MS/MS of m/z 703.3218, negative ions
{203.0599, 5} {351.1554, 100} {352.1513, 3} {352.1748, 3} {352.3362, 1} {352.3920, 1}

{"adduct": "[2M-H]-", "formula": "C18H20N6O2", "smiles": "O=C(NCCc1nnc(-c2ccco2)[nH]1)c1ccc(NCC2CC2)nc1", "name": "6-[(cyclopropylmethyl)amino]-N-{2-[5-(furan-2-yl)-4H-1,2,4-triazol-3-yl]ethyl}pyridine-3-carboxamide", "instrument": "Bruker timsTOF Pro 2", "collision_energy": "stepped 20/40 eV", "ccs": "267.8"}
